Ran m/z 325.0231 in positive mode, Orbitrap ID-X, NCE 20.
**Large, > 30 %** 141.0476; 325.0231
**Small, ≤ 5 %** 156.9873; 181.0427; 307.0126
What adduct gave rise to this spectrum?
[M+H]+
Neutral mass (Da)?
324.0158
Suggest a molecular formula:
C14H13ClN2OS2
Which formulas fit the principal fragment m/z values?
141.0476 C6H9N2S+
What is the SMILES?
O=C(CSc1ccc(Cl)cc1)Nc1nc2c(s1)CCC2
